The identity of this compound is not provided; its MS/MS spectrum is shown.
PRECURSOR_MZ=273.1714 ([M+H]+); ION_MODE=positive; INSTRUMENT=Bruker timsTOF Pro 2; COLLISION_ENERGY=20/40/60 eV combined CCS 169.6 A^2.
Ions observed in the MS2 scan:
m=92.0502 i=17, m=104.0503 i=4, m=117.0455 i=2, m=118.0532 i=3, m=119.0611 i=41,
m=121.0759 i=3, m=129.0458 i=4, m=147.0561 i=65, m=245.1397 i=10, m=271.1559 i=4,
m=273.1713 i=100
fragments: 245.1397 C13H17N4O+, 147.0561 C8H7N2O+, 129.0458 C8H5N2+, 119.0611 C7H7N2+, 92.0502 C6H6N+
neutral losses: C2H4 (ethylene) to 245.1397
formula: C15H20N4O
rdbe: 8
groups: amide; primary amine; aniline nitrogen; pyridine; pyrrolidine
smiles: C1CNc2nccc(C(=O)N3CC(N)C4(CCC4)C3)c21
